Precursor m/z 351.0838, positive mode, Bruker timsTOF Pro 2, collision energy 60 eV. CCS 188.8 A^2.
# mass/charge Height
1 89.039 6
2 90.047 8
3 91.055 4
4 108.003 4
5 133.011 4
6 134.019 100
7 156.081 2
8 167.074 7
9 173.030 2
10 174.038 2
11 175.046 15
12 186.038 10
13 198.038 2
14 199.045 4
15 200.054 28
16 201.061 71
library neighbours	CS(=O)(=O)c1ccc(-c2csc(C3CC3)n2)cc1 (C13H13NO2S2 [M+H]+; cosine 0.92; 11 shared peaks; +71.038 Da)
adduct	[M+H]+
candidate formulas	C16H18N2O3S2 (+1.8 ppm), C15H14F4O5 (-3.5 ppm), C9H12F6N6S (+4.8 ppm); 128 CHNOPSFCl formulas within 10 ppm
formula	C16H18N2O3S2
fragments	200.054 C12H10NS+, 186.038 C11H8NS+, 175.046 C10H9NS+
groups	sulfonamide, benzene ring, morpholine, thiazole
smiles	O=S(=O)(c1ccc(-c2csc(C3CC3)n2)cc1)N1CCOCC1
name	4-[4-(2-cyclopropyl-1,3-thiazol-4-yl)benzenesulfonyl]morpholine
